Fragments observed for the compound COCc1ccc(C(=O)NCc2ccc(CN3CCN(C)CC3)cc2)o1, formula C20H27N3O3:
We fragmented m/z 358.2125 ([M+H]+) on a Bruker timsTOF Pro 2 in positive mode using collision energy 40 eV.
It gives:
- 81.034 = 29
- 83.049 = 7
- 99.093 = 10
- 109.030 = 26
- 111.045 = 33
- 118.066 = 6
- 119.086 = 14
- 123.008 = 8
- 139.040 = 100
- 148.077 = 41
- 170.073 = 5
- 171.082 = 6
- 198.090 = 5
- 201.093 = 10
- 226.083 = 6
- 258.113 = 50
